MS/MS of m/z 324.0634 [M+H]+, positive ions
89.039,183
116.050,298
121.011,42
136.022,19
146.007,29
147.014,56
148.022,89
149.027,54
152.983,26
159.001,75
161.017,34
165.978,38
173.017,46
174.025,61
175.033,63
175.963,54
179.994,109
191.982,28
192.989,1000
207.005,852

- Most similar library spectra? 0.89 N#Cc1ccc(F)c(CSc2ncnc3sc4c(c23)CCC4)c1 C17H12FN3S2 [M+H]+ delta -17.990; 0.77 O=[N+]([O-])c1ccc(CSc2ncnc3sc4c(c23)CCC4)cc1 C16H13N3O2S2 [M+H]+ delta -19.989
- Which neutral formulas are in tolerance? C17H13N3S2 (+3.2 ppm), C13H13N3O5S (-4.5 ppm), C8H16F2NO8P (-6.3 ppm), C8H16F3N3O3S2 (-7.4 ppm), C14H15ClN3O2P (-9.0 ppm); 82 CHNOPSFCl formulas within 10 ppm
- Which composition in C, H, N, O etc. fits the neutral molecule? C17H13N3S2
- Product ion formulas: 207.005 C9H7N2S2+; 192.989 C8H5N2S2+; 175.033 C9H7N2S+; 174.025 C9H6N2S+; 159.001 C8H3N2S+; 148.022 C8H6NS+; 116.050 C8H6N+; 89.039 C7H5+
- Identify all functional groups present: nitrile, thioether, benzene ring, thiophene, pyrimidine
- Structure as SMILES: N#Cc1ccc(CSc2ncnc3sc4c(c23)CCC4)cc1
- MS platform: Bruker timsTOF Pro 2
- Which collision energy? 60 eV
- Collision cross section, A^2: 180.9
